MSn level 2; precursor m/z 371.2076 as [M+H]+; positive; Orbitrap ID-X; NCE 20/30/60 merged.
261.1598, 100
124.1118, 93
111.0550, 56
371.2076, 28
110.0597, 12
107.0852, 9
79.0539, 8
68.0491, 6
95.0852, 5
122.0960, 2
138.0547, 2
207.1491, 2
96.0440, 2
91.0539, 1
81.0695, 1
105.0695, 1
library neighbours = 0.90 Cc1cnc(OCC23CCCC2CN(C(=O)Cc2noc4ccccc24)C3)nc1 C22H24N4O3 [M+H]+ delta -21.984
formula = C20H26N4O3
fragments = 261.1598 C15H21N2O2+; 124.1118 C8H14N+; 111.0550 C5H7N2O+; 110.0597 C6H8NO+; 107.0852 C8H11+
smiles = Cc1cnc(OCC23CCCC2CN(C(=O)Cc2c(C)noc2C)C3)nc1
